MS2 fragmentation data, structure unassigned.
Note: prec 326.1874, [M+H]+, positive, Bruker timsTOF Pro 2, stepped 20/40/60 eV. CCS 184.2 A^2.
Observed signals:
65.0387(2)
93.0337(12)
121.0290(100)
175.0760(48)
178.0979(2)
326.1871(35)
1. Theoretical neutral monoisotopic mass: 325.1790
2. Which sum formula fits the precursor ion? C19H24N3O2+
3. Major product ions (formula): 175.0760 C11H11O2+; 121.0290 C7H5O2+; 93.0337 C6H5O+
4. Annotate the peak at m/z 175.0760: C11H11O2+
5. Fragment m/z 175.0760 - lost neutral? C8H13N3
6. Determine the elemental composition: C19H23N3O2
7. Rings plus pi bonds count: 10
8. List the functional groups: amide, benzene ring, piperidine, pyrazole
9. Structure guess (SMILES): O=C(c1ccc(OCC2CC2)cc1)N1CCCC(c2ccn[nH]2)C1
